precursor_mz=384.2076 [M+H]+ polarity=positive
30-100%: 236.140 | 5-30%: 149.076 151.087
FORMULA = C22H26FN3O2
SMILES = CCN(CC(=O)Nc1ccc(NC(C)=O)cc1)C1CCCc2ccc(F)cc21
NAME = N-(4-acetamidophenyl)-2-[ethyl(7-fluoro-1,2,3,4-tetrahydronaphthalen-1-yl)amino]acetamide
INSTRUMENT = Bruker timsTOF Pro 2
COLLISION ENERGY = 20 eV
CCS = 191.4
